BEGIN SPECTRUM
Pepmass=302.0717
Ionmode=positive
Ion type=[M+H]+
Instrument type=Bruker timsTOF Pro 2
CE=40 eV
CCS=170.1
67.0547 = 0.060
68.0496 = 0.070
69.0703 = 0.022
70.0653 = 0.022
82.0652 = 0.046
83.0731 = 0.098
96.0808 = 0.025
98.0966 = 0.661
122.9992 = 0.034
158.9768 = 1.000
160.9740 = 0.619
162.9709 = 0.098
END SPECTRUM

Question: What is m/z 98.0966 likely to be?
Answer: C6H12N+
Question: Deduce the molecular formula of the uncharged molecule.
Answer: C14H17Cl2NO2
Question: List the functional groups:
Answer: amide; alcohol; benzene ring; aryl chloride
Question: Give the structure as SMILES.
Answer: CN(CC(O)C1CC1)C(=O)Cc1ccc(Cl)c(Cl)c1
Question: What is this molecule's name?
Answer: N-(2-cyclopropyl-2-hydroxyethyl)-2-(3,4-dichlorophenyl)-N-methylacetamide
